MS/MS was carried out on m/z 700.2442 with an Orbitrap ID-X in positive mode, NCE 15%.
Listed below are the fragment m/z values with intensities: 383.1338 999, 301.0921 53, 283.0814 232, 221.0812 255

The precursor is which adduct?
[M+NH4]+
What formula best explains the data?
C31H38O17
Loss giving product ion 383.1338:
C13H19NO8
Which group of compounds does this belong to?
Hydroxycinnamic acids and derivatives
What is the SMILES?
COc1cc(C=CC(=O)OC2C(O)C(CO)OC2(CO)OC2OC(COC(=O)c3ccc(O)cc3)C(O)C(O)C2O)cc(OC)c1OC
Identify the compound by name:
Tenuifoliside A
Most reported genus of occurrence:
Polygala
